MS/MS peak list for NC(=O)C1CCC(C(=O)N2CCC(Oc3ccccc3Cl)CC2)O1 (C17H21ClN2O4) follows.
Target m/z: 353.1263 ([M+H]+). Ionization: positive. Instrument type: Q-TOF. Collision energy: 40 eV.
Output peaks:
peak_mz = 69.035 ab = 5 label = C4H5O+
peak_mz = 82.066 ab = 9 label = C5H8N+
peak_mz = 84.082 ab = 29 label = C5H10N+
peak_mz = 86.061 ab = 4 label = C4H8NO+
peak_mz = 97.029 ab = 5 label = C5H5O2+
peak_mz = 98.061 ab = 5 label = C5H8NO+
peak_mz = 100.076 ab = 5 label = C5H10NO+
peak_mz = 110.061 ab = 12 label = C6H8NO+
peak_mz = 110.097 ab = 3 label = C7H12N+
peak_mz = 122.097 ab = 6 label = C8H12N+
peak_mz = 124.113 ab = 5 label = C8H14N+
peak_mz = 141.011 ab = 3 label = C7H6ClO+
peak_mz = 152.108 ab = 29 label = C9H14NO+
peak_mz = 180.103 ab = 8 label = C10H14NO2+
peak_mz = 210.032 ab = 5 label = C10H9ClNO2+
peak_mz = 210.069 ab = 11 label = C11H13ClNO+
peak_mz = 212.084 ab = 12 label = C11H15ClNO+
peak_mz = 238.064 ab = 21 label = C12H13ClNO2+
peak_mz = 280.111 ab = 100 label = C15H19ClNO2+
peak_mz = 308.106 ab = 18 label = C16H19ClNO3+
CCS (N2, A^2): 182.4
